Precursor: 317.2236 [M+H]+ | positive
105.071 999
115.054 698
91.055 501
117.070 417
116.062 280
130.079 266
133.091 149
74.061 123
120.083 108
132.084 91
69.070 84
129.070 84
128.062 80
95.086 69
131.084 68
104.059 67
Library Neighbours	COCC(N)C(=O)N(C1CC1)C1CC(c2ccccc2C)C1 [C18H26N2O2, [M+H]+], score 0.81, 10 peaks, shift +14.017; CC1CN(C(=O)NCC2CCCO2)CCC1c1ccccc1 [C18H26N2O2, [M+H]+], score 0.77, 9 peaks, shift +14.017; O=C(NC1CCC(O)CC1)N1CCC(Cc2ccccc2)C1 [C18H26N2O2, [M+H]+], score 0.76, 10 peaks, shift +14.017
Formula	C19H28N2O2
Precursor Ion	C19H29N2O2+
Fragments	117.070 C9H9+; 116.062 C9H8+; 115.054 C9H7+; 105.071 C8H9+; 91.055 C7H7+
Smiles	Cc1ccccc1C1(CNC(=O)NC2CCOC(C)(C)C2)CC1
Name	1-(2,2-dimethyloxan-4-yl)-3-{[1-(2-methylphenyl)cyclopropyl]methyl}urea
Instrument	Bruker timsTOF Pro 2
Collision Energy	60 eV
Ccs	172.7
